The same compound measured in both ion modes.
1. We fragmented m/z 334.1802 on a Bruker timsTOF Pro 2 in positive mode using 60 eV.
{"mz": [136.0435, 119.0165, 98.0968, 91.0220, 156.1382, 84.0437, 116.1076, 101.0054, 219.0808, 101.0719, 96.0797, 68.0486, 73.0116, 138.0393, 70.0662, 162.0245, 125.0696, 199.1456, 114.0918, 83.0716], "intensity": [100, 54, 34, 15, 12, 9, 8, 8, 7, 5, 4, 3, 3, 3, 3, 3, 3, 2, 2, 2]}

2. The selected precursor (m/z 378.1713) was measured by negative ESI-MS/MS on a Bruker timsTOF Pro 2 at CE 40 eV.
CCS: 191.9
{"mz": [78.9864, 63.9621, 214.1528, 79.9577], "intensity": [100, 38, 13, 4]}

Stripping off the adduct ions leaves 333.1729 from 334.1802 as [M+H]+, 333.1731 from 378.1713 as [M+HCOO]-.
Provide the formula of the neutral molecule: C14H27N3O4S
Annotate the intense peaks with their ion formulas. from the [M+H]+ precursor, 156.1382 C9H18NO+; 136.0435 C4H10NO2S+; 119.0165 C4H7O2S+; 98.0968 C6H12N+; 91.0220 C3H7OS+
Top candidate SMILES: CC1CN(C(C)CNC(=O)NC2CCS(=O)(=O)C2)CC(C)O1
